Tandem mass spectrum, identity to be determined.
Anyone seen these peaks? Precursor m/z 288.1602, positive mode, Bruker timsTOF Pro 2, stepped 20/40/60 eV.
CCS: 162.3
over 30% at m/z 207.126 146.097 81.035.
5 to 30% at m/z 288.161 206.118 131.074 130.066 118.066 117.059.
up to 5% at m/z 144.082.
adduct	[M+H]+
formula	C17H21NO3
smiles	C(OCC(O)CN1c2ccccc2CC1C)c1ccco1
